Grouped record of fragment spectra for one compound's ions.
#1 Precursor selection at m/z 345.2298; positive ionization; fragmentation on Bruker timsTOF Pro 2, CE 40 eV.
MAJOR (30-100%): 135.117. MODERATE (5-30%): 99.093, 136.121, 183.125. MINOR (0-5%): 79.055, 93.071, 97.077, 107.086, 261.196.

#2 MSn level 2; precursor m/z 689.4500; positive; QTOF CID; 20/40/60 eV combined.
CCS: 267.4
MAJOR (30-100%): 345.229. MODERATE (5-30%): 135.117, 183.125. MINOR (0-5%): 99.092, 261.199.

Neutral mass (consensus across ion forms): 344.2225 from 345.2298 as [M+H]+; 344.2214 from 689.4500 as [2M+H]+
{"formula": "C19H28N4O2", "fragments": "from the [2M+H]+ precursor, 345.229 C19H29N4O2+; 183.125 C8H15N4O+; 135.117 C10H15+; 99.092 C5H11N2+", "smiles": "Cc1nc(CN2CCN(C(=O)C3C4CC5CC(C4)CC3C5)CC2)no1", "name": "1-(adamantane-2-carbonyl)-4-[(5-methyl-1,2,4-oxadiazol-3-yl)methyl]piperazine"}
